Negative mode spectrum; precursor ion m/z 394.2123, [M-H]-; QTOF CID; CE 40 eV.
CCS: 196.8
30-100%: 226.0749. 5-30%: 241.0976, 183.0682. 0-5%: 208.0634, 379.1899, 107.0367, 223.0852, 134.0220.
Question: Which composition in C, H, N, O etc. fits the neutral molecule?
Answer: C23H29N3O3
Question: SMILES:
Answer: C(=O)(CCNC(=O)c1ccccc1Nc1ccc(OC)cc1)N1CCCCCC1
